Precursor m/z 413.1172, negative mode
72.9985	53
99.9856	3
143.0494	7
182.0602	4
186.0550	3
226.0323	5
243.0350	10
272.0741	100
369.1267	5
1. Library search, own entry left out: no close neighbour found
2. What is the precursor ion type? [M-H]-
3. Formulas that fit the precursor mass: C15H20F5N4O2P (+0.2 ppm), C21H22N2O5S (-1.1 ppm), C15H27ClF4O4S (-2.4 ppm); 107 CHNOPSFCl formulas within 5 ppm
4. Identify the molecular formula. C21H22N2O5S
5. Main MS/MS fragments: 369.1267 C20H21N2O3S-; 272.0741 C15H14NO2S-; 99.9856 C3H2NOS-; 72.9985 C2H3NS-
6. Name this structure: nafcillin
7. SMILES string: CCOc1ccc2ccccc2c1C(=O)NC1C(=O)N2C1SC(C)(C)C2C(=O)O
8. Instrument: Orbitrap ID-X
9. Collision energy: NCE 15/20/60 merged
